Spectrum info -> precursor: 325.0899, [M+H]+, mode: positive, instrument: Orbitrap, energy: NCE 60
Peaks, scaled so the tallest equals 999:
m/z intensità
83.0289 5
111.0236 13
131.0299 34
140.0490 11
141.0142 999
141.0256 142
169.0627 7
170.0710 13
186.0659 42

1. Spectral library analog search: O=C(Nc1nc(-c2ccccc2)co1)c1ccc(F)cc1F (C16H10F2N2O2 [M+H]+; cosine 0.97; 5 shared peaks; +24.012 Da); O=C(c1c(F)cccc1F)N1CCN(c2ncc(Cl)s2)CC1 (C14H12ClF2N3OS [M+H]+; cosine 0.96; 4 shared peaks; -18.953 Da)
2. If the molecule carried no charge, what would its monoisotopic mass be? 324.0823
3. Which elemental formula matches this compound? C17H10F2N4O
4. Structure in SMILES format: c1c(F)ccc(F)c1-c1nc(-c2cccc(-c3ccn[nH]3)c2)no1
5. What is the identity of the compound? 5-(2,5-DIFLUOROPHENYL)-3-[3-(1H-PYRAZOL-5-YL)PHENYL]-1,2,4-OXADIAZOLE
